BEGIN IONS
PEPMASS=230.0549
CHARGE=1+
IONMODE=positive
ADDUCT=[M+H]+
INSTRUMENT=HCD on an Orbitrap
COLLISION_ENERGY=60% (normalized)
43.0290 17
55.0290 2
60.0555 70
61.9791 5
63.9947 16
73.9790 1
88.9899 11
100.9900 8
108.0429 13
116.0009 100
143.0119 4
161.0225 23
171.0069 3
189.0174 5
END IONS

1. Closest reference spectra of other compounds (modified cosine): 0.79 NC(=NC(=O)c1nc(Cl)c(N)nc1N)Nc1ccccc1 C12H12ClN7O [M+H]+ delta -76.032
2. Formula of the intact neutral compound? C6H8ClN7O
3. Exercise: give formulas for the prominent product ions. 171.0069 C5H4ClN4O+, 143.0119 C4H4ClN4+, 108.0429 C4H4N4+, 60.0555 CH6N3+, 43.0290 CH3N2+
4. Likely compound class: Pyrazines
5. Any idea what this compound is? Amiloride
6. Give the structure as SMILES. NC(N)=NC(=O)c1nc(Cl)c(N)nc1N
